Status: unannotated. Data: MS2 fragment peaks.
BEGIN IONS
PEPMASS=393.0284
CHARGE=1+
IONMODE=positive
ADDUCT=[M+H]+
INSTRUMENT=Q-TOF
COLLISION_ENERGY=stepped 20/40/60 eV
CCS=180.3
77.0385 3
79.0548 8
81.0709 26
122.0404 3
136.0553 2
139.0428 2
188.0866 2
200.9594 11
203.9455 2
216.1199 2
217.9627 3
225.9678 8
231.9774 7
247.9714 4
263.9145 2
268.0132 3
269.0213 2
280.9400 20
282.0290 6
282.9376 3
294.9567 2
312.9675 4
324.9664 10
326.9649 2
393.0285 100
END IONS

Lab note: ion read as [M+H]+, so M = 393.0284 - 1.0073 = 392.0211 Da.
Elemental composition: C14H18BrFN2O3S, +1.5 ppm, RDBE 6.
Explaining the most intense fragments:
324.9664 C9H11BrFN2O3S+, loss of C5H8
282.0290 C13H14BrFN+, loss of CH5NO3S
280.9400 C7H7BrFN2O2S+, loss of C7H12O
231.9774 C8H8BrFNO+, loss of C6H11NO2S
225.9678 C9H6BrFN+, loss of C5H13NO3S
81.0709 C6H9+, loss of C8H10BrFN2O3S
79.0548 C6H7+, loss of C8H12BrFN2O3S
Fragment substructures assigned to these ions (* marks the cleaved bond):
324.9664 *CN(CCO*)c1c(F)cc(S(N)(=O)=O)cc1Br
81.0709 *CC1(*)CCCC1
79.0548 *CC1(*)CCCC1
Thus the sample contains 3-bromo-5-fluoro-4-{6-oxa-9-azaspiro[4.5]decan-9-yl}benzene-1-sulfonamide (C14H18BrFN2O3S), drawn as NS(=O)(=O)c1cc(F)c(N2CCOC3(CCCC3)C2)c(Br)c1.
